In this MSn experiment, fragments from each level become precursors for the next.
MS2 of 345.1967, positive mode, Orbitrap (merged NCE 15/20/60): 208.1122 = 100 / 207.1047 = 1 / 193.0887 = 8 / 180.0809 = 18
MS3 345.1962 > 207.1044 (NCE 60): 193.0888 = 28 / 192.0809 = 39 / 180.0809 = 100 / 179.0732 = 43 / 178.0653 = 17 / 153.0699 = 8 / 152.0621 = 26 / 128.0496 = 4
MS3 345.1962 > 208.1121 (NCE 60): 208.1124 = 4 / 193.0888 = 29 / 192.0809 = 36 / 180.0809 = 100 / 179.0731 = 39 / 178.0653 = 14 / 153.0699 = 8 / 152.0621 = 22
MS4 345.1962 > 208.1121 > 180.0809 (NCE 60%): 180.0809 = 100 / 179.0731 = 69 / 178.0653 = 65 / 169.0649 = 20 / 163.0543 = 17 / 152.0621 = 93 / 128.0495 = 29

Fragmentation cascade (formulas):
C23H25N2O+ -(C8H12NO)-> C15H13N+
C23H25N2O+ -(C8H11NO)-> C15H14N+ -(C2H4)-> C13H10N+
ADDUCT	[M+H]+
FORMULA	C23H24N2O
SMILES	CCn1c2ccccc2c2cc(CNCc3ccccc3OC)ccc21
NAME	HLCL-61
